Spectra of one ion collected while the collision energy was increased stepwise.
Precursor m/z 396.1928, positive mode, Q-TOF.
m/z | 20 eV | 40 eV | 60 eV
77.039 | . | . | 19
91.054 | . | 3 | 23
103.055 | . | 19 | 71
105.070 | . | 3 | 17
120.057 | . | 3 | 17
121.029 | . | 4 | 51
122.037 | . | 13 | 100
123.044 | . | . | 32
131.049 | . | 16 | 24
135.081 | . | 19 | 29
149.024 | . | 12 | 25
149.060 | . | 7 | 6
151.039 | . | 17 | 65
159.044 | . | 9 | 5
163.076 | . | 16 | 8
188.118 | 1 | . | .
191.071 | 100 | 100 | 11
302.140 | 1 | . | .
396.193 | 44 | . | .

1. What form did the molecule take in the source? [M+H]+
2. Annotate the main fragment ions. 191.071 C11H11O3+, 163.076 C10H11O2+, 151.039 C8H7O3+, 149.024 C8H5O3+, 135.081 C9H11O+, 131.049 C9H7O+, 121.029 C7H5O2+, 105.070 C8H9+
3. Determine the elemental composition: C22H25N3O4
4. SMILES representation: C=CCOc1ccc(C(=O)N2CCC(C(=O)Nc3ccccn3)CC2)cc1OC
